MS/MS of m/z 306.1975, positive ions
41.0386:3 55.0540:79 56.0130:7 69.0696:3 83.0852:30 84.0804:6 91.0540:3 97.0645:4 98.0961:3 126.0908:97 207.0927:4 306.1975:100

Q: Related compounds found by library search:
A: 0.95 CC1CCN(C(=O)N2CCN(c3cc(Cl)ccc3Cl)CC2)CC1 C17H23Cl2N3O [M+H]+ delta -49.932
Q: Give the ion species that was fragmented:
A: [M+H]+
Q: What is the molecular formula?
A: C17H24FN3O
Q: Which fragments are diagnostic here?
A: 84.0804 = tetrahydropyridinium (piperidine type)
Q: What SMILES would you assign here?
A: CC1CCN(C(=O)N2CCN(c3ccc(F)cc3)CC2)CC1
Q: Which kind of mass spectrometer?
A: Orbitrap ID-X, MSn scans merged into one pseudo-MS2
Q: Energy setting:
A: stepped or merged NCE 15/20/30/40/60
